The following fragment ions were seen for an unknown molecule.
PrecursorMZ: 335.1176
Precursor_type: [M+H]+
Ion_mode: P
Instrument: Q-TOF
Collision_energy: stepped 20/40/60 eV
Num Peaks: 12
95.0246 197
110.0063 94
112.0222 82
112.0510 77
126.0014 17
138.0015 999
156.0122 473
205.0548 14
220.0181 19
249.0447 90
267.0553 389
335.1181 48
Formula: C15H18N4O3S
Smiles: O=C(O)c1csc(CCNC(=O)c2ccnn2C2CCCC2)n1
